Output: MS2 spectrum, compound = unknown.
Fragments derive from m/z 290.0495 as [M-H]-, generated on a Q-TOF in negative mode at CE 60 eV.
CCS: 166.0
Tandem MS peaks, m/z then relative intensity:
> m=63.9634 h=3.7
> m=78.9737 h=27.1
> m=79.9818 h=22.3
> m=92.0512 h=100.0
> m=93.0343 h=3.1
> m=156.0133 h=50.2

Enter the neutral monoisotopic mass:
291.0565
Main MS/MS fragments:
156.0133 C6H6NO2S-, 93.0343 C6H5O-, 79.9818 H2NO2S-, 78.9737 HNO2S-, 63.9634 O2S-
Molecular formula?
C14H13NO4S
What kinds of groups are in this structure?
carboxylic acid; sulfonamide; benzene ring
Any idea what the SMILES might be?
O=C(O)c1ccc(CNS(=O)(=O)c2ccccc2)cc1
Can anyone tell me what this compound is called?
4-(benzenesulfonamidomethyl)benzoic acid
